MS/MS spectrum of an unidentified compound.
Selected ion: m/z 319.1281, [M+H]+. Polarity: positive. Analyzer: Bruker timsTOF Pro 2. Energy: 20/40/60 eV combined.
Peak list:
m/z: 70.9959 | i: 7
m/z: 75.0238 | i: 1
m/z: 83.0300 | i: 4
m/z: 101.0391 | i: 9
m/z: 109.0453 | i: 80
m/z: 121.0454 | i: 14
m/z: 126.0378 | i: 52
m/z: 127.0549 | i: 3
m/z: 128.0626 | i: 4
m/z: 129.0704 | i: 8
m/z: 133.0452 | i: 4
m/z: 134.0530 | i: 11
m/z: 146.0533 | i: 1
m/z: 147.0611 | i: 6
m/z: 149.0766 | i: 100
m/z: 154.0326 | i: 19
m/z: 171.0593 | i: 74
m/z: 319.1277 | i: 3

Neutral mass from [M+H]+: 319.1281 - 1.0073 = 318.1208 Da.
Elemental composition C17H19FN2OS (+1.9 ppm, RDBE 9), picked from 54 formulas within 10 ppm.
So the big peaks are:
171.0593 C7H11N2OS+, loss of C10H9F
154.0326 C7H8NOS+, loss of C10H12FN
149.0766 C10H10F+, loss of C7H10N2OS
134.0530 C9H7F+, loss of C8H13N2OS
121.0454 C8H6F+, loss of C9H14N2OS
109.0453 C7H6F+, loss of C10H14N2OS; fluorobenzyl
101.0391 C8H5+, loss of C9H15FN2OS
Candidate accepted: CCc1nc(CC(=O)NC2(c3ccccc3F)CCC2)cs1, C17H19FN2OS.
